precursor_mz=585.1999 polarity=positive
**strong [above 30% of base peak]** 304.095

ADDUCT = [2M+Na]+
FORMULA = C17H15NO3
FRAGMENTS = 304.095 C17H15NNaO3+
INSTRUMENT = Bruker timsTOF Pro 2
COLLISION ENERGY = 20/40/60 eV combined
CCS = 237.1
